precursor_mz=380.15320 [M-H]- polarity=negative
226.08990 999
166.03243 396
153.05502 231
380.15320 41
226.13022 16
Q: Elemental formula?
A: C19H27NO5S
Q: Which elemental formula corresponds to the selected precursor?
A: C19H26NO5S-
Q: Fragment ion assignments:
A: 226.08990 C11H16NO2S-; 166.03243 C8H8NOS-; 153.05502 C8H9O3-
Q: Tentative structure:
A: O=C(O)C1CCCCC1C(=O)Nc1sc(C)c(CC)c1C(=O)OC(C)C
Q: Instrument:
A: Orbitrap ID-X
Q: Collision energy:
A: NCE 20%
